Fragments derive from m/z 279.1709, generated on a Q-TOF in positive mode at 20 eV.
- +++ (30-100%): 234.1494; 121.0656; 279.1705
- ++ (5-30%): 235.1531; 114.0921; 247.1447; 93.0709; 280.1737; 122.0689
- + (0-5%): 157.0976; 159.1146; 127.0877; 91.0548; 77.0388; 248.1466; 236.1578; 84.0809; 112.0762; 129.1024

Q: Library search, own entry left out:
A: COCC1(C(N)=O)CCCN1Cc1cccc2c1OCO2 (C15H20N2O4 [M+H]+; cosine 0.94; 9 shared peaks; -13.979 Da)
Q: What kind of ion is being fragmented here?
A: [M+H]+
Q: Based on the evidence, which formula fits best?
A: C15H22N2O3
Q: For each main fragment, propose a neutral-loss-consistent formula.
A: 247.1447 C14H19N2O2+, 234.1494 C14H20NO2+, 159.1146 C7H15N2O2+, 157.0976 C7H13N2O2+, 121.0656 C8H9O+, 114.0921 C6H12NO+, 93.0709 C7H9+
Q: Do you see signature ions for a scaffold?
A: 91.0548 = benzyl/tropylium, 77.0388 = phenyl
Q: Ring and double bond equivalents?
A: 6
Q: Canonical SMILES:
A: COCC1(C(N)=O)CCCN1Cc1ccc(CO)cc1
